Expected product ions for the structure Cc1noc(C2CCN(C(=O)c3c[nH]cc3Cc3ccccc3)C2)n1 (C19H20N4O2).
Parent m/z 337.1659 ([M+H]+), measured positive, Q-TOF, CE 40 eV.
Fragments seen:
ion at 129.0701, 4;
ion at 156.0813, 4 (C11H10N+);
ion at 157.0653, 6;
ion at 166.0656, 16 (C12H8N+);
ion at 167.0733, 13 (C12H9N+);
ion at 183.0682, 14 (C10H7N4+);
ion at 184.0762, 100 (C12H10NO+)
Ion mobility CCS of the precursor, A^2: 180.8
